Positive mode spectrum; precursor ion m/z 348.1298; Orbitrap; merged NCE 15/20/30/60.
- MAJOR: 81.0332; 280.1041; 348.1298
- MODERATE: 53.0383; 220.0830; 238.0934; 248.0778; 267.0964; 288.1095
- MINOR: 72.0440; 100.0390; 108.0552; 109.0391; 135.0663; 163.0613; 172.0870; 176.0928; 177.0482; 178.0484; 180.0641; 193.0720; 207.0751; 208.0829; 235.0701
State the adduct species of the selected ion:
[M+H]+
Which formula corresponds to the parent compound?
C15H17N5O5
Structure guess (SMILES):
COC(=O)Cn1c(NCc2ccco2)nc2c1c(=O)n(C)c(=O)n2C
